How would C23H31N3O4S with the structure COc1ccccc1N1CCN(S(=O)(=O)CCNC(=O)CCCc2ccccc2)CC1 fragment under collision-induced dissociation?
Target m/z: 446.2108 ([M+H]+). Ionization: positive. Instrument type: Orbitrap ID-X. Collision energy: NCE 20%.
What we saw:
    190.1224 | 13 (C12H16NO+)
    192.1254 | 7 (C11H16N2O+)
    193.1333 | 100 (C11H17N2O+)
    254.0843 | 33 (C12H16NO3S+)
    300.1376 | 10 (C13H22N3O3S+)
    446.2099 | 62 (C23H32N3O4S+)
